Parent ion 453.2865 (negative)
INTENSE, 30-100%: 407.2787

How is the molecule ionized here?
[M+HCOO]-
Give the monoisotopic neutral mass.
408.2876
Possible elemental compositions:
C24H40O5 (+1.8 ppm), C22H42F2O2S (+2.3 ppm), C22H45FOS2 (-3.2 ppm), C22H37FN4O2 (-4.3 ppm); 14 CHNOPSFCl formulas within 5 ppm
Elemental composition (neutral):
C24H40O5
Losses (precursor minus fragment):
CH2O2 (formic acid from the adduct) to 407.2787
Structure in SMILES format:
CC(CCC(=O)O)C1CCC2C3C(O)CC4CC(O)CCC4(C)C3CC(O)C12C
In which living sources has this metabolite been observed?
Homo sapiens, Caenorhabditis elegans
Which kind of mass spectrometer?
Orbitrap ID-X
Collision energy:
NCE 20%
